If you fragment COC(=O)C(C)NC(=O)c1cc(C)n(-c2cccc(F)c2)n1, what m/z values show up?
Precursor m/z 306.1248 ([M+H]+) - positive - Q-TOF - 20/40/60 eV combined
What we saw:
- peak(107.030, 0.03)
- peak(133.033, 0.03)
- peak(134.041, 0.04)
- peak(148.057, 0.04)
- peak(160.044, 0.21) "C9H5FN2+"
- peak(203.063, 1.00) "C11H8FN2O+"
- peak(246.104, 0.17) "C13H13FN3O+"
- peak(306.126, 0.02) "C15H17FN3O3+"
CCS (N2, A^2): 172.5
